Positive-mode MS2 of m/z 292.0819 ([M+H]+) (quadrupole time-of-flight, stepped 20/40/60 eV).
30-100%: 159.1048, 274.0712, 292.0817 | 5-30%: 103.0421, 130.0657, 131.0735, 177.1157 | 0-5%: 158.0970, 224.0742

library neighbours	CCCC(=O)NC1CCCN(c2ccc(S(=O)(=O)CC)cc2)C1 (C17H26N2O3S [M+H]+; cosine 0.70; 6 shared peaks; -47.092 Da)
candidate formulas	C12H15F2NO3S (+1.9 ppm), C7H18FN3O4S2 (+8.1 ppm), C13H14N3O3P (-9.1 ppm); 40 CHNOPSFCl formulas within 10 ppm
formula	C12H15F2NO3S
fragments	274.0712 C12H14F2NO2S+, 131.0735 C9H9N+, 103.0421 C7H5N+
smiles	O=S(=O)(c1ccc(N2CCCC(O)C2)cc1)C(F)F
